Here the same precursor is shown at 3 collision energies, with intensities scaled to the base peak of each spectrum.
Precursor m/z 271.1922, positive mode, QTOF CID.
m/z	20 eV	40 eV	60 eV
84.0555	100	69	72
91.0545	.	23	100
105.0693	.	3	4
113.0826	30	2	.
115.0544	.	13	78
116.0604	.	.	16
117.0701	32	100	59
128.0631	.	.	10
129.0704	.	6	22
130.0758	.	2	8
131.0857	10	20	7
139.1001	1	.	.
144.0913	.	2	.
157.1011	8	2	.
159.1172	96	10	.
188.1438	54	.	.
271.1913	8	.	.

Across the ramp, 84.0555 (C3H6N3+) is the base peak at the low end and 91.0545 (C7H7+) at the high end.
ADDUCT	[M+H]+
FORMULA	C16H22N4
SMILES	Cn1cnnc1CNC1CC(c2ccccc2)C1(C)C
